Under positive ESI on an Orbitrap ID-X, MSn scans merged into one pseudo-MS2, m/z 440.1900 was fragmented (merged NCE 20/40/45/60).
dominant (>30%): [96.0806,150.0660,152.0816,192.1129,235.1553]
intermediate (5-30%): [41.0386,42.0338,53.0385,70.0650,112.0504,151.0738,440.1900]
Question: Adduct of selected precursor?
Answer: [M+H]+
Question: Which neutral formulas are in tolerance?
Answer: C18H35ClN3O3PS (+0.4 ppm), C20H24F3N5O3 (-0.9 ppm), C21H29NO9 (-3.4 ppm); 80 CHNOPSFCl formulas within 5 ppm
Question: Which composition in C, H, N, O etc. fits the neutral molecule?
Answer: C20H24F3N5O3
Question: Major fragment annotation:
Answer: 235.1553 C12H19N4O+, 192.1129 C10H14N3O+, 152.0816 C7H10N3O+, 150.0660 C7H8N3O+, 96.0806 C6H10N+
Question: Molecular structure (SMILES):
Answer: Cn1nc(C2CCN(CC(=O)Nc3ccc(OC(F)(F)F)cc3)CC2)n(C2CC2)c1=O
